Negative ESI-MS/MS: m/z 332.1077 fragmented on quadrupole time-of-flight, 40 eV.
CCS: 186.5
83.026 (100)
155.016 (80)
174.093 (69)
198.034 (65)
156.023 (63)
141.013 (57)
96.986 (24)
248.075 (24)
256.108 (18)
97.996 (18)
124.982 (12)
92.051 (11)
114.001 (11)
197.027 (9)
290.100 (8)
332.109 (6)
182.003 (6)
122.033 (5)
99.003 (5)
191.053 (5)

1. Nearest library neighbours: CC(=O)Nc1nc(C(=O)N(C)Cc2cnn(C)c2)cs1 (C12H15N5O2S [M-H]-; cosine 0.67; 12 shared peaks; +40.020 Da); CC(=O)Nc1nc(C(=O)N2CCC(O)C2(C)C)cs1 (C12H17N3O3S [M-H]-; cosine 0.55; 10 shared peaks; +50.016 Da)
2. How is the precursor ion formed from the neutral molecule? [M-H]-
3. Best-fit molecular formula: C16H19N3O3S
4. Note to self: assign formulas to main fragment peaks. 198.034 C7H8N3O2S-, 174.093 C11H12NO-, 156.023 C5H6N3OS-, 141.013 C5H5N2OS-, 96.986 C3HN2S-
5. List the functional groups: amide, furan, thiazole
6. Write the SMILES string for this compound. CC(=O)Nc1nc(C(=O)N(C)Cc2ccc(C3CC3C)o2)cs1
